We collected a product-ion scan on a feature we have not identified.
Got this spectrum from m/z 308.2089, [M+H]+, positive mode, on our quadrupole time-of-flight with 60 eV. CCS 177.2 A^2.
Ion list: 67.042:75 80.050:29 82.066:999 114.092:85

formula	C15H25N5O2
rdbe	6
groups	amide; methoxy; tertiary amine; aniline nitrogen; piperazine; pyrrolidine; pyrazole
smiles	COC1CC(C(=O)N2CCN(c3cc(C)[nH]n3)CC2)N(C)C1
